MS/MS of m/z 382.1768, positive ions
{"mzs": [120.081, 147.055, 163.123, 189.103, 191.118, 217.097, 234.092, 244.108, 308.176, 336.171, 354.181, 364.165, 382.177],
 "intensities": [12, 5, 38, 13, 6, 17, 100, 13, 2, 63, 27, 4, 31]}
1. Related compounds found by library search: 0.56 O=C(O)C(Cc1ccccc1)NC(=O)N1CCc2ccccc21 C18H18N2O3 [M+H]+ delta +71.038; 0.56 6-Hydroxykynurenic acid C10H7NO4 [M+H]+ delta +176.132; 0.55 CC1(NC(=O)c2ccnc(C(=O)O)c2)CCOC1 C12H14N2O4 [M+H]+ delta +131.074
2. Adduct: [M+H]+
3. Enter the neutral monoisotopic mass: 381.1689
4. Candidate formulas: C11H27ClF3N7S (+1.6 ppm), C21H23N3O4 (+1.8 ppm), C17H27F3NO3P (+3.8 ppm), C16H24ClN7O2 (+4.0 ppm); 38 CHNOPSFCl formulas within 5 ppm
5. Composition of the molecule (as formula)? C21H23N3O4
6. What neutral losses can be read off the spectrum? CO (carbon monoxide) to 354.181; CH2O2 (formic acid (or H2O + CO)) to 336.171
7. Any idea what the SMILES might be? c1ccc2c(c1)NC(=O)C(C(C)C)N2C(=O)NC(Cc1ccccc1)C(=O)O
8. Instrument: Orbitrap ID-X
9. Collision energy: NCE 15%
